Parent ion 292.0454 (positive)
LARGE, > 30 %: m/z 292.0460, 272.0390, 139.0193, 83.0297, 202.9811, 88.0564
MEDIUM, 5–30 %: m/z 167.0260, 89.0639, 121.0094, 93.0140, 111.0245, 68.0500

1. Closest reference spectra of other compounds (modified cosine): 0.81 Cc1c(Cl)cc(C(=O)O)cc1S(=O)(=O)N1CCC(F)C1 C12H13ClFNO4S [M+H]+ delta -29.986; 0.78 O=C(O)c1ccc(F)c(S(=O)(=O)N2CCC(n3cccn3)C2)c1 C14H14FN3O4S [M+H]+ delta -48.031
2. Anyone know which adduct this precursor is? [M+H]+
3. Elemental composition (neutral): C11H11F2NO4S
4. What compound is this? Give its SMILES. O=C(O)c1ccc(S(=O)(=O)N2CCC(F)C2)cc1F
5. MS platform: Bruker timsTOF Pro 2
6. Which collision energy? stepped 20/40/60 eV
7. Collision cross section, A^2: 158.6
